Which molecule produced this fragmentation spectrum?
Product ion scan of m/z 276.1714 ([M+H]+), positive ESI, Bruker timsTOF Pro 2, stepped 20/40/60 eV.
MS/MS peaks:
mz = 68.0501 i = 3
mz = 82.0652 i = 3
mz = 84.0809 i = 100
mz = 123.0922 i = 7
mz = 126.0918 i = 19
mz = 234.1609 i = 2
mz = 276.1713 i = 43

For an [M+H]+ ion, the uncharged species has mass 276.1714 - 1.0073 = 275.1641 Da.
Elemental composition C15H21N3O2 (+2.7 ppm, RDBE 7), picked from 9 formulas within 10 ppm.
Taking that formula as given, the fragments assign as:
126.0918 C7H12NO+, loss of C8H10N2O
123.0922 C7H11N2+, loss of C8H11NO2
84.0809 C5H10N+, loss of C10H12N2O2
82.0652 C5H8N+, loss of C10H14N2O2
Parts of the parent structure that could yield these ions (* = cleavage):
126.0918 *C1(C)CCN(C(C)=O)C1
123.0922 *N(C)c1ccc(C)cn1
84.0809 *N1CCC(*)(C)C1
82.0652 *N1CCC(*)(C)C1
Solution: 1-acetyl-N,3-dimethyl-N-(5-methylpyridin-2-yl)pyrrolidine-3-carboxamide (C15H21N3O2), SMILES CC(=O)N1CCC(C)(C(=O)N(C)c2ccc(C)cn2)C1.
